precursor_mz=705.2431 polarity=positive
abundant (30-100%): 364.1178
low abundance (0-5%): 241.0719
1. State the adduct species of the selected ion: [2M+Na]+
2. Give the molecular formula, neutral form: C19H19NO5
3. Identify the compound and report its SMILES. COc1ccc(OCC(=O)N(Cc2ccco2)Cc2ccco2)cc1
4. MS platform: Bruker timsTOF Pro 2
5. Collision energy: stepped 20/40/60 eV
6. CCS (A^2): 264.0
